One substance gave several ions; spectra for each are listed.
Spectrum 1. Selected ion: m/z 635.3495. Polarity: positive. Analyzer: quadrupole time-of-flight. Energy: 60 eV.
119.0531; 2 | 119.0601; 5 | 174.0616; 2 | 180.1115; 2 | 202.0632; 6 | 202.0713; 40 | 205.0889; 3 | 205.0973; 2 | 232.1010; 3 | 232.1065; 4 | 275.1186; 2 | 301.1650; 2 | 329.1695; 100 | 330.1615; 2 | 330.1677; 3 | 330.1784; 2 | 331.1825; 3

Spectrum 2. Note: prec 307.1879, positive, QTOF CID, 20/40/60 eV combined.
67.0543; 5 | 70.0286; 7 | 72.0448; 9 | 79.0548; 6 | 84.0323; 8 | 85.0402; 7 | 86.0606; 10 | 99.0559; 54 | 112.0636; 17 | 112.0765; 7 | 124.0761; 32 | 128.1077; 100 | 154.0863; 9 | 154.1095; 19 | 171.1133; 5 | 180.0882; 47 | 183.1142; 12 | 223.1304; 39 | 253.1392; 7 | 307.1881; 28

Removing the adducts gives 306.1801 from 635.3495 as [2M+Na]+, 306.1806 from 307.1879 as [M+H]+.
Q: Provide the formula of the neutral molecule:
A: C14H22N6O2
Q: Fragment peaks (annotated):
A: from the [M+H]+ precursor, 223.1304 C9H15N6O+; 180.0882 C7H10N5O+; 128.1077 C7H14NO+; 124.0761 C7H10NO+; 99.0559 C4H7N2O+
Q: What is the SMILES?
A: n1nnc(CNC(=O)N2CCOCC2C2CC2)n1CC1CC1
